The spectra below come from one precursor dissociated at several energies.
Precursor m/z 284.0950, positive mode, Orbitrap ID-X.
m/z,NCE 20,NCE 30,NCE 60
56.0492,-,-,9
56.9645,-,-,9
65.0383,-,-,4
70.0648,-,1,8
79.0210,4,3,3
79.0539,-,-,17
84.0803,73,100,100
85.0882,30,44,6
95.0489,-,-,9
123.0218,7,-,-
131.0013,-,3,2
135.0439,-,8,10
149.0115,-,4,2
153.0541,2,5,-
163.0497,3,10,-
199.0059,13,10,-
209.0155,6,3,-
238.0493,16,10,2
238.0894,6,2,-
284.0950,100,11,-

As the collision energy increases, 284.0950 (C13H18NO4S+) gives way to 84.0803 (C5H10N+) as the dominant ion.
1. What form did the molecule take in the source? [M+H]+
2. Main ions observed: 199.0059 C8H7O4S+; 85.0882 C5H11N+; 84.0803 C5H10N+; 79.0539 C6H7+
3. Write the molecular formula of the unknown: C13H17NO4S
4. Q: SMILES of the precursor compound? Cc1ccc(S(=O)(=O)N2CCCCC2)cc1C(=O)O
